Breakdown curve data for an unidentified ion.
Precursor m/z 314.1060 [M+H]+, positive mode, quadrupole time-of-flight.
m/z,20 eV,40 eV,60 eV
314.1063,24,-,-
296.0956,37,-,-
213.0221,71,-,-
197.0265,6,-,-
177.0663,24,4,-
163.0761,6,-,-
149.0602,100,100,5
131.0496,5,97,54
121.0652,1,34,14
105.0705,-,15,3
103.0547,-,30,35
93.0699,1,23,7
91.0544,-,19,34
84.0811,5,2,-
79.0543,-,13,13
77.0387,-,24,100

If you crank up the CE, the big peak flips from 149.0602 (C9H9O2+) to 77.0387 (C6H5+).
fragments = 296.0956 C14H18NO4S+, 213.0221 C9H9O4S+, 149.0602 C9H9O2+, 131.0496 C9H7O+, 121.0652 C8H9O+, 105.0705 C8H9+, 103.0547 C8H7+, 93.0699 C7H9+
formula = C14H19NO5S
smiles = CCC1(O)CN(S(=O)(=O)c2cc(C(=O)O)c(C)cc2C)C1
